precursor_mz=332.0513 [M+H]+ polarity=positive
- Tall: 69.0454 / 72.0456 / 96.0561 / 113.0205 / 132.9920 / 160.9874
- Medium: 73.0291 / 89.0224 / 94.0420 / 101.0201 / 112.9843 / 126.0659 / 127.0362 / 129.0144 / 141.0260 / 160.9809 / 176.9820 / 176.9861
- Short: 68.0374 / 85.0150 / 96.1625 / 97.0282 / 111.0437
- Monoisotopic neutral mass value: 331.0438
- Candidate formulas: C12H11F2N3O4S (+0.6 ppm), C8H15F5NO3PS (+3.0 ppm), C13H14ClNO7 (-5.6 ppm), C16H3F2N7 (+6.7 ppm), C10H15ClFNO8 (-9.1 ppm); 93 CHNOPSFCl formulas within 10 ppm
- So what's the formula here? C12H11F2N3O4S
- Assigned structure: COC(=O)Cn1cc(NS(=O)(=O)c2ccc(F)cc2F)cn1
- Instrument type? Bruker timsTOF Pro 2
- Which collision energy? 60 eV
- Collision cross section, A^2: 170.9
